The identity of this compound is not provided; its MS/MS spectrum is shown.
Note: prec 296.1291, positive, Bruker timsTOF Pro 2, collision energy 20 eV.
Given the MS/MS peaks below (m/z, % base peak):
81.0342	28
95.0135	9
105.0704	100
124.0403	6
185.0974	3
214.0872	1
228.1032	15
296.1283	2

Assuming [M+H]+, subtracting the adduct gives 296.1291 - 1.0073 = 295.1218 Da for the neutral.
Candidates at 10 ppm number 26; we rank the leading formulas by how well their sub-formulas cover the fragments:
C18H17NO3 +3.3 ppm, 100%
C8H15F2N7O3 +4.7 ppm, 100%
C13H18ClN5O +6.2 ppm, 100%
C12H18N5O2P +6.8 ppm, 100%
Tie-break: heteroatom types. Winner C18H17NO3 (+3.3 ppm, RDBE 11); runner-up C8H15F2N7O3 needs more element kinds.
Main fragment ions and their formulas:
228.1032 C14H14NO2+, loss of C4H4O
124.0403 C6H6NO2+, loss of C12H12O
105.0704 C8H9+, loss of C10H9NO3
95.0135 C5H3O2+, loss of C13H15NO
81.0342 C5H5O+, loss of C13H13NO2
The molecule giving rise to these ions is Cc1ccc(CN(Cc2ccco2)C(=O)c2ccco2)cc1 (C18H17NO3).
